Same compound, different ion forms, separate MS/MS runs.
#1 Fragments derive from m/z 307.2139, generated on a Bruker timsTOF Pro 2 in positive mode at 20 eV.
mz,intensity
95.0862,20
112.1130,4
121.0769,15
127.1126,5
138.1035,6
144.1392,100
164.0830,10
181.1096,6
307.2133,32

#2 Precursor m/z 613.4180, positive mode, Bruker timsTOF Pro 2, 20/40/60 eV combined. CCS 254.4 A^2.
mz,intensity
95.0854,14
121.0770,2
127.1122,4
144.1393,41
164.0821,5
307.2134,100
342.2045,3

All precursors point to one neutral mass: 306.2066 from 307.2139 as [M+H]+, 306.2054 from 613.4180 as [2M+H]+.
Anyone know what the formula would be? C16H26N4O2. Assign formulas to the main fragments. from the [M+H]+ precursor, 181.1096 C8H13N4O+; 164.0830 C8H10N3O+; 144.1392 C8H18NO+; 121.0769 C7H9N2+; 95.0862 C7H11+. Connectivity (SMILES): COCC1CCC(NC(=O)NC2CCc3cn[nH]c3C2)CC1.
